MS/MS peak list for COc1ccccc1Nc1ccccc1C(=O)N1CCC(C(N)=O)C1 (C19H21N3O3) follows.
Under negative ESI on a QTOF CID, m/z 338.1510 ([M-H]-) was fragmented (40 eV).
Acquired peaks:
107.038 | 6 C6H5NO-;
134.024 | 15;
181.054 | 13 C12H7NO-;
182.061 | 27 C12H8NO-;
183.069 | 34 C12H9NO-;
184.077 | 13 C12H10NO-;
208.064 | 26 C13H8N2O-;
209.072 | 20 C13H9N2O-;
210.056 | 10 C13H8NO2-;
223.089 | 39 C14H11N2O-;
225.067 | 8 C13H9N2O2-;
226.075 | 100 C13H10N2O2-;
237.068 | 6 C14H9N2O2-;
241.099 | 21 C14H13N2O2-;
253.100 | 9 C15H13N2O2-
CCS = 178.7
